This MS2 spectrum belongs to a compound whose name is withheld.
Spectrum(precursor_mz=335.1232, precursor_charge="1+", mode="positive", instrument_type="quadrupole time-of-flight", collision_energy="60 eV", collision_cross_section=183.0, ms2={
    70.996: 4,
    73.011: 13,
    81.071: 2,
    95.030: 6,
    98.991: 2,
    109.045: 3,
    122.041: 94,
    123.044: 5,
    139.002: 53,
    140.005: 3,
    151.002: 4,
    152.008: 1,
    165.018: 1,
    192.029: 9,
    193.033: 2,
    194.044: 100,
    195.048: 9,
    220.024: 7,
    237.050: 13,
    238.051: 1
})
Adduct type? [M+H]+. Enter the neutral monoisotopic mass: 334.1151. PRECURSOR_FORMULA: C17H20FN2O2S+. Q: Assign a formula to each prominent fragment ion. 237.050 C11H10FN2OS+, 194.044 C10H9FNS+, 192.029 C10H7FNS+. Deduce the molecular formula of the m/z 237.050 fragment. C11H10FN2OS+. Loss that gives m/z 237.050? C6H10O. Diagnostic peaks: 109.045 = fluorobenzyl. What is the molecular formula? C17H19FN2O2S. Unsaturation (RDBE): 9. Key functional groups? amide, alcohol, benzene ring, thiazole, aryl fluoride. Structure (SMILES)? Cc1nc(-c2ccc(F)cc2)sc1C(=O)NC1(CO)CCCC1.
